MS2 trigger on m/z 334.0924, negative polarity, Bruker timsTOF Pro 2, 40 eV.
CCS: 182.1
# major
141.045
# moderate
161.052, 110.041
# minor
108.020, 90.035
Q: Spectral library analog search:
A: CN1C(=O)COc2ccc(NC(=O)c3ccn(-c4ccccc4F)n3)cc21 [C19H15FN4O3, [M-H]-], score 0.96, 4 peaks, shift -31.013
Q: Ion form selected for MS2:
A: [M-H]-
Q: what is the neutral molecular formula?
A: C15H12F3N5O
Q: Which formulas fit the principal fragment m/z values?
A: 161.052 C9H6FN2-, 141.045 C9H5N2-
Q: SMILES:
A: O=C(Nc1cnn(CC(F)F)c1)c1ccn(-c2ccccc2F)n1
